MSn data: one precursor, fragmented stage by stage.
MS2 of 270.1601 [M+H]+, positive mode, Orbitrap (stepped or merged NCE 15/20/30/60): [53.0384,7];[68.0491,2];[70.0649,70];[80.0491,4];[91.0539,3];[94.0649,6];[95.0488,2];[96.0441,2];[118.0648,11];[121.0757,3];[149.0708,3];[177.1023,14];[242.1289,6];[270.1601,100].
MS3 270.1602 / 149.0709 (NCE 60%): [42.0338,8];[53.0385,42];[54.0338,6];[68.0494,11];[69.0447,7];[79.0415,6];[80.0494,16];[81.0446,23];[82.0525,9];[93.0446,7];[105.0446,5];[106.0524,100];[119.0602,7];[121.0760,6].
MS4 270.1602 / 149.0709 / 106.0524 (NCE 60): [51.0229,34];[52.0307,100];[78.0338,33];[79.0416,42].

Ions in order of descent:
C16H20N3O+, minus C8H11N gives C8H9N2O+, minus C2H3O gives C6H6N2+
- What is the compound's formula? C16H19N3O
- Write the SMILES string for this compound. O=C(CC1(C#N)CC1)N1CCC(Nc2ccccc2)C1
- Compound: 1-{2-oxo-2-[3-(phenylamino)pyrrolidin-1-yl]ethyl}cyclopropane-1-carbonitrile
